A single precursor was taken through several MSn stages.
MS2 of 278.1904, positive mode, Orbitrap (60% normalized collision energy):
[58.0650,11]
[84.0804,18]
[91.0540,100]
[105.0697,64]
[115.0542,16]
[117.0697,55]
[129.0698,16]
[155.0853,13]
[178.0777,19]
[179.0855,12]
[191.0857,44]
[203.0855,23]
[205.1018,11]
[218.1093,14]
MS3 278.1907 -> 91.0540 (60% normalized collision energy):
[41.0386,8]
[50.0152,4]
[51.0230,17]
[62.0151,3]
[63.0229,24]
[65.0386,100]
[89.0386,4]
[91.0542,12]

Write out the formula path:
C20H24N+ -(C13H17N)-> C7H7+
1. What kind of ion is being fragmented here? [M+H]+
2. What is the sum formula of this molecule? C20H23N
3. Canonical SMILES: CN(C)CCC=C1c2ccccc2CCc2ccccc21
4. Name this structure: amitriptyline
